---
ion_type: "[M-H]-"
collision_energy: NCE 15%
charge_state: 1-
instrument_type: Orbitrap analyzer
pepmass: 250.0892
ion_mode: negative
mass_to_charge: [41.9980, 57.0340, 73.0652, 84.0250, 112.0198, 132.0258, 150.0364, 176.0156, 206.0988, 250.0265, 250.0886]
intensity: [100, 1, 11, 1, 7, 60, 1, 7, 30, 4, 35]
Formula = C10H15F2NO4
Smiles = CC(C)(C)OC(=O)NCC1C(C(=O)O)C1(F)F
